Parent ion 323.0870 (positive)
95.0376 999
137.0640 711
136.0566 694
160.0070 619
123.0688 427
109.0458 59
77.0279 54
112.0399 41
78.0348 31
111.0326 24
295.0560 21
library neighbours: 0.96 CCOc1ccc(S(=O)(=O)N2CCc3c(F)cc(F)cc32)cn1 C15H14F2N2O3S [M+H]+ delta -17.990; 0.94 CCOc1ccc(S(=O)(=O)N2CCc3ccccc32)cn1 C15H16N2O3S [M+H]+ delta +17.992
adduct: [M+H]+
neutral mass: 322.0787
formula: C15H15FN2O3S
precursor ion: C15H16FN2O3S+
groups: aniline nitrogen, sulfonamide, benzene ring, pyridine, aryl fluoride
name: 1-[(6-ethoxypyridin-3-yl)sulfonyl]-6-fluoro-2,3-dihydro-1H-indole
smiles: CCOc1ccc(S(=O)(=O)N2CCc3ccc(F)cc32)cn1
instrument: Bruker timsTOF Pro 2
collision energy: 40 eV
ccs: 172.9
